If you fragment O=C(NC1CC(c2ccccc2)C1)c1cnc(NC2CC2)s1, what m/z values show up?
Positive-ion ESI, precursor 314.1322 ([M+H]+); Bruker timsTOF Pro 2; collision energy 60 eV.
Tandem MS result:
141.0487 : 37 "C6H9N2S+"
125.0174 : 63 "C5H5N2S+"
113.0171 : 41 "C4H5N2S+"
101.0172 : 47 "C3H5N2S+"
100.0096 : 100 "C3H4N2S+"
99.0145 : 38
91.0550 : 46 "C7H7+"
86.0064 : 34 "C3H4NS+"
